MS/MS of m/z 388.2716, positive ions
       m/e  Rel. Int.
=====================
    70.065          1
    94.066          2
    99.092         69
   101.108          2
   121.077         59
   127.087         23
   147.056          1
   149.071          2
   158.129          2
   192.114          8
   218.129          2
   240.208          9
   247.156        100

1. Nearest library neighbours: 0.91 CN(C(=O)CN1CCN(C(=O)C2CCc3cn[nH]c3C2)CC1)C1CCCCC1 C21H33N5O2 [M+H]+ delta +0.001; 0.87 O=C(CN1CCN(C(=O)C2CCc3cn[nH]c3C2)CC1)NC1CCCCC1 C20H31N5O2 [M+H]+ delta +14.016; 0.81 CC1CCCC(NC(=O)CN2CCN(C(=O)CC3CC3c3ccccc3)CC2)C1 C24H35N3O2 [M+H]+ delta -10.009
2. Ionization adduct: [M+H]+
3. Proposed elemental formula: C21H33N5O2
4. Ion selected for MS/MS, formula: C21H34N5O2+
5. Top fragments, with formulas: 247.156 C13H19N4O+, 240.208 C13H26N3O+, 127.087 C6H11N2O+, 121.077 C7H9N2+, 99.092 C5H11N2+
6. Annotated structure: CN(C(=O)CN1CCN(C(=O)C2CCc3[nH]ncc3C2)CC1)C1CCCCC1
7. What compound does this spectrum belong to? N-cyclohexyl-N-methyl-2-[4-(4,5,6,7-tetrahydro-1H-indazole-5-carbonyl)piperazin-1-yl]acetamide
8. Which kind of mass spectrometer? Bruker timsTOF Pro 2
9. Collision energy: 40 eV
10. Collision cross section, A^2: 212.0
